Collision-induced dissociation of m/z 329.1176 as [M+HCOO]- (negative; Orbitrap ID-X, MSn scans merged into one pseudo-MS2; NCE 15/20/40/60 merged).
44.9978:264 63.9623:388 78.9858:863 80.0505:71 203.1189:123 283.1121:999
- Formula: C13H20N2O3S
- SMILES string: Cc1[nH]ccc1C(=O)N1CCCC(S(C)(=O)=O)CC1
